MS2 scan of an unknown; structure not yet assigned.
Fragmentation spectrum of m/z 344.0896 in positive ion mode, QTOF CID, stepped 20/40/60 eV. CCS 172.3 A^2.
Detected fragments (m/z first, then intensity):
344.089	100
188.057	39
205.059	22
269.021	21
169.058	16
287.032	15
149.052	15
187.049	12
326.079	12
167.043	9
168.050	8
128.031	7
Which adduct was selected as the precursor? [M+H]+
Which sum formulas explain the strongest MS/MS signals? 326.079 C11H15F3N3O3S+; 269.021 C8H8F3N2O3S+; 205.059 C8H8F3N2O+; 187.049 C8H6F3N2+; 128.031 C6H4F2N+
Fragment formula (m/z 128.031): C6H4F2N+
What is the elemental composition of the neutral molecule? C11H16F3N3O4S
Rings/DBs: 4
What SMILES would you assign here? CN(CCO)S(=O)(=O)c1cnc(NCCO)c(C(F)(F)F)c1
